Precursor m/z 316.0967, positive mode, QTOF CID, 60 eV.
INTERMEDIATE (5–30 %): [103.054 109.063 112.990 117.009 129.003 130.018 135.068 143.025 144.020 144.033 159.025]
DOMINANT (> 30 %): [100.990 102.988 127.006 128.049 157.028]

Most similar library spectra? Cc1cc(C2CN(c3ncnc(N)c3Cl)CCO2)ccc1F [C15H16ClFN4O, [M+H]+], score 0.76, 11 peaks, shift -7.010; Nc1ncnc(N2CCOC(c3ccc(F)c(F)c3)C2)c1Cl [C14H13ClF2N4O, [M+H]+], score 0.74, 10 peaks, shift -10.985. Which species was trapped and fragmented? [M+H]+. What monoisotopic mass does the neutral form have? 315.0887. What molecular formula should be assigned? C15H14ClN5O. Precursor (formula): C15H15ClN5O+. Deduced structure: N#Cc1cccc(C2CN(c3ncnc(N)c3Cl)CCO2)c1.
